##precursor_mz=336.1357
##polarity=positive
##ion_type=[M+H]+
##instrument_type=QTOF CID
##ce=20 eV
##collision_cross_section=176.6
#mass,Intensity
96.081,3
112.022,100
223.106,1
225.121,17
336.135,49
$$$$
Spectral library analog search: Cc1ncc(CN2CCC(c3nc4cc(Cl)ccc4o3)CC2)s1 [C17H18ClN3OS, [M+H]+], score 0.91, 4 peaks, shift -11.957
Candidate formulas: C14H20F3N3OS (+1.5 ppm), C14H26ClN3S2 (+8.2 ppm), C16H19ClFN5 (-8.6 ppm); 58 CHNOPSFCl formulas within 10 ppm
Top-ranked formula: C14H20F3N3OS
Tentative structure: Cc1ncc(CN2CCC(NC(=O)CC(F)(F)F)C(C)C2)s1
